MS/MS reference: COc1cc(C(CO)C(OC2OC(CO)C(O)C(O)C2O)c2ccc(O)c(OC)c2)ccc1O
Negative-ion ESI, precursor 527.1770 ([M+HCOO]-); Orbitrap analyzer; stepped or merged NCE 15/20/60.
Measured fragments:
strong (>30%): 241.0500 179.0559 89.0244 59.0137
medium (5-30%): 301.1066 271.0966 256.0732 255.0654 161.0455 143.0350 119.0350 113.0244 101.0244 71.0137
weak (<5%): 270.0887 131.0350
